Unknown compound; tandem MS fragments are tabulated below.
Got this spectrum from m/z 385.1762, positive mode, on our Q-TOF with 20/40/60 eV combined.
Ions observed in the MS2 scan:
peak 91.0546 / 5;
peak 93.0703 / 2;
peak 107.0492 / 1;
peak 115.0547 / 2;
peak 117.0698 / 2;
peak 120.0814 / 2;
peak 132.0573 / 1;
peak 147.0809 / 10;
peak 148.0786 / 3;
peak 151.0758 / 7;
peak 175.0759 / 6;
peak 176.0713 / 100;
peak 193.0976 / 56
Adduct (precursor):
[M+H]+
Neutral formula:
C21H24N2O5
Output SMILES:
COc1cccc(C(C)(CC(=O)O)NC(=O)c2cc3c([nH]c2=O)CCCC3)c1
